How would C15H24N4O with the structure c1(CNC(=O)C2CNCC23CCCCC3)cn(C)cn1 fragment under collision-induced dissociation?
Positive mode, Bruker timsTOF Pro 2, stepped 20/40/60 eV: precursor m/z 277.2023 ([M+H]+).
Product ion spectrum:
>30%:
95.061 [C5H7N2+],277.203 [C15H25N4O+]
5-30%:
138.129 [C9H16N+],112.088 [C5H10N3+],166.123 [C10H16NO+],124.088 [C6H10N3+],67.055 [C5H7+]
<5%:
109.102 [C8H13+],259.192 [C15H23N4+],93.071 [C7H9+],112.113 [C7H14N+],91.055 [C7H7+]
Ion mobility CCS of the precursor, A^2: 168.9
